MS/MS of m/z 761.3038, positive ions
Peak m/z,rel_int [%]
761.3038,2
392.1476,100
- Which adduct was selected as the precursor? [2M+Na]+
- Neutral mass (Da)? 369.1576
- What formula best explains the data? C21H23NO5
- Instrument: Bruker timsTOF Pro 2
- Collision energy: stepped 20/40/60 eV
- CCS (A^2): 267.9
